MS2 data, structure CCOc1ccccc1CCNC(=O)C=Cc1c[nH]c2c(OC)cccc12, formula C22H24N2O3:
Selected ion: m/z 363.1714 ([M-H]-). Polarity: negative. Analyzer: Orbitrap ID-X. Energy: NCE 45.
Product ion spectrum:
m/z: 348.1464; i: 100.0
m/z: 157.0528; i: 41.9
m/z: 199.0506; i: 34.0
m/z: 156.0450; i: 26.1
m/z: 200.0585; i: 22.2
m/z: 172.0764; i: 19.8
m/z: 184.0398; i: 16.1
m/z: 213.0661; i: 13.4
m/z: 158.0608; i: 10.2
m/z: 227.0818; i: 10.1
m/z: 170.0606; i: 8.7
m/z: 215.0820; i: 7.6
m/z: 185.0840; i: 6.0
m/z: 347.1390; i: 5.6
m/z: 224.0574; i: 5.2
